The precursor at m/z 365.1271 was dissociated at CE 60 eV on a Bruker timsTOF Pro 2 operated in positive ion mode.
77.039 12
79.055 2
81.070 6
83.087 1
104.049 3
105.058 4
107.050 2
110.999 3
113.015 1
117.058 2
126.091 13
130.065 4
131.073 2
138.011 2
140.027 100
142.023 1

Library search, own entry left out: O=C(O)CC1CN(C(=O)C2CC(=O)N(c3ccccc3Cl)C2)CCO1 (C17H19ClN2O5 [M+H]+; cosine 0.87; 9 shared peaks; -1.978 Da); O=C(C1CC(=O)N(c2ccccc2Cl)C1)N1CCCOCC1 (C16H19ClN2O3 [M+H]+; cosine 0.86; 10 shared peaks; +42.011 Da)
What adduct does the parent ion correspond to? [M+H]+
How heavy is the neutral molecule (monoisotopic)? 364.1190
Determine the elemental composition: C18H21ClN2O4
Determine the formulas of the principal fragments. 140.027 C7H7ClN+, 126.091 C7H12NO+, 77.039 C6H5+
Canonical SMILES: O=C(O)C1CCC(NC(=O)C2CC(=O)N(c3ccccc3Cl)C2)CC1
